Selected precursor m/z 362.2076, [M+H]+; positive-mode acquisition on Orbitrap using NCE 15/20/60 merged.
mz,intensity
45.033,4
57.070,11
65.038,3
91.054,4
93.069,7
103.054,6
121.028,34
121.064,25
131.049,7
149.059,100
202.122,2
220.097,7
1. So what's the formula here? C19H27N3O4
2. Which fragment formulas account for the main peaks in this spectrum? 149.059 C9H9O2+; 121.064 C8H9O+; 121.028 C7H5O2+
3. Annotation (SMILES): CCOc1ccccc1C(=O)N(C)Cc1nc(C(C)OCC(C)C)no1
